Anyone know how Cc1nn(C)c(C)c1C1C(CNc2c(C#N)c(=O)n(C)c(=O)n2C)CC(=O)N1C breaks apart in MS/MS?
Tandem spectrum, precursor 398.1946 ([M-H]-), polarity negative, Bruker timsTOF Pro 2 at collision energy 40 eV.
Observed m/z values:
strong (>30%): 179.0578 [C7H7N4O2-] 284.1527 [C15H18N5O-] 398.1963 [C19H24N7O3-]
medium (5-30%): 79.0303 177.0425 [C7H5N4O2-] 192.0650
weak (<5%): 64.0070 65.0146 65.9983 122.0369 [C5H4N3O-] 243.1245
